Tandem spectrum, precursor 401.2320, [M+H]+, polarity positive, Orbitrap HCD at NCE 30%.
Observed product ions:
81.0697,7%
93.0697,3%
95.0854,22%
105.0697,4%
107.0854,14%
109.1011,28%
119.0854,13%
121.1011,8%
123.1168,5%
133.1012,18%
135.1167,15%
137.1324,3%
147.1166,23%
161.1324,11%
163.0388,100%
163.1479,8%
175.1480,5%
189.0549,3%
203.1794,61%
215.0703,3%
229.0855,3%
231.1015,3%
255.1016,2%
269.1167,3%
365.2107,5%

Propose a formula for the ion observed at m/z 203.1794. C15H23+
Formula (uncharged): C24H32O5
Anyone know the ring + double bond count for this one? 9
npclassifier: Shikimates and Phenylpropanoids; Coumarins
Groups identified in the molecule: alcohol, benzene ring
Give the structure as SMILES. CC1(O)CCC2C(C)(C)C(O)CCC2(C)C1COc1ccc2ccc(=O)oc2c1
Which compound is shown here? 7-[(2,6-dihydroxy-2,5,5,8a-tetramethyl-3,4,4a,6,7,8-hexahydro-1H-naphthalen-1-yl)methoxy]chromen-2-one
Where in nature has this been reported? Ferula assa-foetida, Ferula sinaica, among others
